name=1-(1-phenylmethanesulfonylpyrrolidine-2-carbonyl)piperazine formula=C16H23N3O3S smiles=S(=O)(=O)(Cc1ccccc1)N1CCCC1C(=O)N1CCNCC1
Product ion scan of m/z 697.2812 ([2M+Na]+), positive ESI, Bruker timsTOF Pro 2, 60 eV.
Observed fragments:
<peaks>
92.048; 0.04
204.111; 0.12
360.135; 1.00
</peaks>
Ion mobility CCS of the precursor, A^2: 256.7
